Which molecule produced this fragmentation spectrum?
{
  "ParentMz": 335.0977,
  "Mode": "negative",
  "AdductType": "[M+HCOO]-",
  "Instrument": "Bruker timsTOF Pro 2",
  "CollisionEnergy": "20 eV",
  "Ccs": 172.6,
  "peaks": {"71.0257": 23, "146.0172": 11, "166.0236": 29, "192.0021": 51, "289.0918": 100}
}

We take [M+HCOO]-, so the intact neutral weighs 335.0977 - 44.9982 = 290.0995 Da.
10 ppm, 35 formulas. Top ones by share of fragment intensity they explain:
C11H13F3N4O2 +1.5 ppm, 100%
C14H15FN4S -2.2 ppm, 100%
C16H16ClFN2 +3.1 ppm, 100%
C9H18N6OS2 +4.0 ppm, 100%
Tied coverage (C11H13F3N4O2 / C14H15FN4S). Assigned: C11H13F3N4O2 | +1.5 ppm | RDBE 6
Product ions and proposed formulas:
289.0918 C11H12F3N4O2-, loss of formic acid from the adduct (CH2O2)
192.0021 C5HF3N3O2-, loss of C7H13NO2
166.0236 C4H3F3N3O-, loss of C8H11NO3
146.0172 C4H2F2N3O-, loss of C8H12FNO3
71.0257 C2H3N2O-, loss of C10H11F3N2O3
Substructure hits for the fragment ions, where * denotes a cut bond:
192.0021 *C(=O)NCc1nc(C(F)(F)F)no1
166.0236 *NCc1nc(C(F)(F)F)no1
71.0257 *CNC(=O)N*
Our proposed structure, CC1(NC(=O)NCc2nc(C(F)(F)F)no2)CC=CC1, matches the formula C11H13F3N4O2.
